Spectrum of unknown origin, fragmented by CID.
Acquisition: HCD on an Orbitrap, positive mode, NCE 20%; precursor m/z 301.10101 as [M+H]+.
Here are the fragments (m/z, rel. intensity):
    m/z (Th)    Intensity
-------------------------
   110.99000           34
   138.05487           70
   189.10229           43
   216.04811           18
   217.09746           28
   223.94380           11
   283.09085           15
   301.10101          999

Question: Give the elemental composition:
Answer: C16H16N2O2S
Question: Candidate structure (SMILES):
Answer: Cc1cc(NC(=O)c2ccsc2)ccc1N1CCCC1=O
